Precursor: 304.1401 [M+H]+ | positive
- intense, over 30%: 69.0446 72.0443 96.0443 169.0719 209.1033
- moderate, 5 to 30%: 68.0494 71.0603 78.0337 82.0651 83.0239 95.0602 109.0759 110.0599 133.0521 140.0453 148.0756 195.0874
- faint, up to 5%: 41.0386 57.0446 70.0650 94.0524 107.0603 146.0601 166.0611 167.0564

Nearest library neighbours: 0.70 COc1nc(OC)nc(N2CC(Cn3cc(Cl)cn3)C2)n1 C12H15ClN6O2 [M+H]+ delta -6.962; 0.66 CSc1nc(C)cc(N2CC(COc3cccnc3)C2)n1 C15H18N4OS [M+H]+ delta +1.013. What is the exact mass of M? 303.1331. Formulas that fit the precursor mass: C14H25NO2S2 (+0.5 ppm), C14H17N5O3 (-1.0 ppm), C11H23F2NO4S (+4.1 ppm), C14H20ClF2N3 (+4.8 ppm); 16 CHNOPSFCl formulas within 5 ppm. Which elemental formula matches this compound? C14H17N5O3. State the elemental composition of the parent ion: C14H18N5O3+. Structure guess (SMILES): COc1nc(OC)nc(N2CC(COc3cccnc3)C2)n1. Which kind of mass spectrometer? Orbitrap ID-X. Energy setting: NCE 60.
